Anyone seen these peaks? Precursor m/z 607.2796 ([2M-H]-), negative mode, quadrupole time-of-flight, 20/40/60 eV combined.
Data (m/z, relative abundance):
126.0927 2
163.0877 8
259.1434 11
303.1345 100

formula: C16H20N2O4
precursor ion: C32H39N4O8-
fragments: 303.1345 C16H19N2O4-; 259.1434 C15H19N2O2-; 163.0877 C9H11N2O-
groups: carboxylic acid, amide, lactam, benzene ring
smiles: O=C(CN1CCCCCC1=O)NCc1cccc(C(=O)O)c1
name: 3-{[2-(2-oxoazepan-1-yl)acetamido]methyl}benzoic acid
